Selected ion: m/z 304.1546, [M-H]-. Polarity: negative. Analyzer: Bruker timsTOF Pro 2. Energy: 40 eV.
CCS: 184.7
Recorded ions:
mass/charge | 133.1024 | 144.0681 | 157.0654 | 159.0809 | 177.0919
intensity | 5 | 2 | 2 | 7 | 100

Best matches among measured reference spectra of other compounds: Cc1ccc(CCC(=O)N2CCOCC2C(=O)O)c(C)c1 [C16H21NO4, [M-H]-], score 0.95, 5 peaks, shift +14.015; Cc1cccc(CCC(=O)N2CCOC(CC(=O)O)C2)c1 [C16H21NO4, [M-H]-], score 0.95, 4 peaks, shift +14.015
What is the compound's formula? C17H23NO4
How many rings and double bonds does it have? 7
Structure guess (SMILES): Cc1ccccc1C(C)CC(=O)N1CCOC(CC(=O)O)C1
